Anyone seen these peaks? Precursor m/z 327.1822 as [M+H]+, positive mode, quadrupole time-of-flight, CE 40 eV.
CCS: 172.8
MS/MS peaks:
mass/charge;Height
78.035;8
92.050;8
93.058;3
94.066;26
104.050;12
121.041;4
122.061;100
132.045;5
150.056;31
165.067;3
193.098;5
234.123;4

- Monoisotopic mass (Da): 326.1743
- Proposed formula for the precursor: C18H23N4O2+
- Which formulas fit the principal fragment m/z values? 193.098 C10H13N2O2+; 150.056 C8H8NO2+; 132.045 C8H6NO+; 122.061 C7H8NO+; 104.050 C7H6N+; 94.066 C6H8N+; 92.050 C6H6N+; 78.035 C5H4N+
- Formula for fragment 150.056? C8H8NO2+
- Identify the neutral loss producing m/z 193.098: C8H10N2
- Composition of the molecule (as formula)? C18H22N4O2
- Rings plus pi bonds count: 10
- Notes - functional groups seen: amide; tertiary amine; pyridine; piperazine
- Molecular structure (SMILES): CCOc1cccnc1C(=O)N1CCN(Cc2cccnc2)CC1
